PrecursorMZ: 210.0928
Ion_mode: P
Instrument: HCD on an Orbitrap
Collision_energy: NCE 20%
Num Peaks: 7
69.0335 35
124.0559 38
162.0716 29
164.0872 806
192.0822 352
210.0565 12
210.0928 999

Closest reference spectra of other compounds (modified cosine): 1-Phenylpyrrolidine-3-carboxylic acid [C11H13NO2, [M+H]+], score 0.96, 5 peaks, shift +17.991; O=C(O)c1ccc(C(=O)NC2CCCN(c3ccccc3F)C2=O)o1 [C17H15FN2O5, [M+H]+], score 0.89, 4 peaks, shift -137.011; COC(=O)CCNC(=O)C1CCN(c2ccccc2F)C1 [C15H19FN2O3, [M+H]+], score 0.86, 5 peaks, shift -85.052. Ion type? [M+H]+. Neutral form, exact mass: 209.0852. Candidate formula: C11H12FNO2. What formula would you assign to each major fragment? 192.0822 C11H11FNO+, 164.0872 C10H11FN+, 124.0559 C7H7FN+. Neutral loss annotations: H2O (water) to 192.0822, CH2O2 (formic acid (or H2O + CO)) to 164.0872. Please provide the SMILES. O=C(O)C1CCN(c2ccccc2F)C1.
